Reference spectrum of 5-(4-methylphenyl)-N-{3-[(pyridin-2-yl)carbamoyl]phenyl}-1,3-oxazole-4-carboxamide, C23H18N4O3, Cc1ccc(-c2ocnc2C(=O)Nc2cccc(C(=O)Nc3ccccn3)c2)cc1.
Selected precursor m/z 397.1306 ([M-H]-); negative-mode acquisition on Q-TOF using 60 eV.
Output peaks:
118.031 (2) C7H4NO-
119.026 (4) C6H3N2O-
129.059 (11) C9H7N-
130.067 (100) C9H8N-
158.061 (6) C10H8NO-
238.065 (3)
CCS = 204.8
